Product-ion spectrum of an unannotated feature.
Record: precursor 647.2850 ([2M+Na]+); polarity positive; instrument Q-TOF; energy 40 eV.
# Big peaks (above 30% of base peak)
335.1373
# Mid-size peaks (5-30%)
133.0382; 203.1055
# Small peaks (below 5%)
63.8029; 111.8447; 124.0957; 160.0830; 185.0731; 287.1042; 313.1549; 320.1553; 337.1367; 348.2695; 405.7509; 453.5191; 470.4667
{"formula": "C18H20N2O3", "rdbe": "10", "groups": "amide; benzene ring", "smiles": "O=C(NC1(c2ccc3c(c2)OCCO3)CCCC1)c1ccc[nH]1"}
